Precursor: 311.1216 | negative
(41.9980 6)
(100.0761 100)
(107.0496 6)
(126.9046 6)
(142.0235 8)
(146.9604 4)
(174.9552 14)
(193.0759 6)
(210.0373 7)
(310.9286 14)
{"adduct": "[M-H]-", "formula": "C18H20N2OS", "instrument": "Orbitrap ID-X", "collision_energy": "30% (normalized)"}
